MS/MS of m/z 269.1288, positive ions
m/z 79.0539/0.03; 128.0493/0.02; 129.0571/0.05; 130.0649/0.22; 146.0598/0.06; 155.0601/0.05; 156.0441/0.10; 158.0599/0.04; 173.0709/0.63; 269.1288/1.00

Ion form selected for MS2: [M+H]+. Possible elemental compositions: C8H18ClFN6O (+0.2 ppm), C16H16N2O2 (+1.3 ppm), C10H22Cl2N4 (-2.3 ppm), C13H17FN2O3 (-3.0 ppm), C13H20ClF3 (+3.6 ppm); 11 CHNOPSFCl formulas within 5 ppm. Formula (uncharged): C16H16N2O2. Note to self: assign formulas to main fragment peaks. 173.0709 C10H9N2O+; 156.0441 C10H6NO+; 130.0649 C9H8N+. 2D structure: O=C(NC1C=CC(CO)C1)c1cccc2cnccc12. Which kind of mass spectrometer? Orbitrap ID-X. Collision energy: merged NCE 15/20/45/60.
